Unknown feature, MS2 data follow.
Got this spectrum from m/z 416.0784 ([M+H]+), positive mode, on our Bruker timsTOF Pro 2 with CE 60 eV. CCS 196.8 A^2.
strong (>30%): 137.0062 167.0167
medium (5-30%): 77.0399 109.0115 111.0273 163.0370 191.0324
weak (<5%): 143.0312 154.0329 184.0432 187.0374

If [M+H]+ is correct, the neutral compound is 416.0784 - 1.0073 = 415.0711 Da.
For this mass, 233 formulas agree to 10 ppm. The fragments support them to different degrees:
C18H14ClF4N3O2 +0.1 ppm, 100%
C17H15F2NO9 -0.9 ppm, 100%
C13H11F6N5O4 -1.0 ppm, 100%
C18H16F3NO5S +2.4 ppm, 100%
Tie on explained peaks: C18H16F3NO5S vs C17H15F2NO9. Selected C18H16F3NO5S at +2.4 ppm, RDBE 10.
Interpretation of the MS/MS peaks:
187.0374 C9H6F3O+, loss of C9H11NO4S
184.0432 C8H10NO2S+, loss of C10H7F3O3
167.0167 C8H7O2S+, loss of C10H10F3NO3
163.0370 C7H6F3O+, loss of C11H11NO4S
Structure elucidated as O=C(O)CC(NC(=O)c1cc2c(s1)CCOC2)c1ccc(OC(F)(F)F)cc1; its formula is C18H16F3NO5S.
Why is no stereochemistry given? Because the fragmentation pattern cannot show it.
